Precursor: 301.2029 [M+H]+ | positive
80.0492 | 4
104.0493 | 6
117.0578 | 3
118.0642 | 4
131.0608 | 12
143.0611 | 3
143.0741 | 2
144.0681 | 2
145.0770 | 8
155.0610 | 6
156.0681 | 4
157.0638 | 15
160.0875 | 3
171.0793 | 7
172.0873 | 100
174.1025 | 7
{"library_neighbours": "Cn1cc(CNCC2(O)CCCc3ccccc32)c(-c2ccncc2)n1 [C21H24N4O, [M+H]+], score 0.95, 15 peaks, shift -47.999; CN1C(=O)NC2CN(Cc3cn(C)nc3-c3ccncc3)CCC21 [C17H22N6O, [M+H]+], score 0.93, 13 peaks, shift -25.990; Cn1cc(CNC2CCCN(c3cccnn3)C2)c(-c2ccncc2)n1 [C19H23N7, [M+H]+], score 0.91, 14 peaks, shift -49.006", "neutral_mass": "300.1950", "formula": "C17H24N4O", "smiles": "Cn1cc(CNCC2(O)CCCCC2)c(-c2ccncc2)n1", "instrument": "Bruker timsTOF Pro 2", "collision_energy": "40 eV", "ccs": "175.8"}
